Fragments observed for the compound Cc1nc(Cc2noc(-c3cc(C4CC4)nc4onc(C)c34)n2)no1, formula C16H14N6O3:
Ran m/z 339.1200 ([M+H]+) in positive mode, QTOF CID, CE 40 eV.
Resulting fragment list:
strong (>30%): 104.050 116.050 131.061 132.045 145.076 146.084 159.056 160.063 173.072 174.079 187.051 200.082
Collision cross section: 183.0
